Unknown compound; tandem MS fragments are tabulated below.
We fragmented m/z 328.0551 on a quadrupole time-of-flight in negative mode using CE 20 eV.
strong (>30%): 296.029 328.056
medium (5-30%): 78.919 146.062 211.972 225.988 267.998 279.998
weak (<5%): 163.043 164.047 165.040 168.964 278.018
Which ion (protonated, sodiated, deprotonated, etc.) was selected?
[M-H]-
What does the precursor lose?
CH4O (methanol) to 296.029
Identify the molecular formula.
C14H20BrNO3
Propose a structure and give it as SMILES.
COCCC(C)(O)CNC(=O)c1ccc(Br)c(C)c1
State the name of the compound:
4-bromo-N-(2-hydroxy-4-methoxy-2-methylbutyl)-3-methylbenzamide
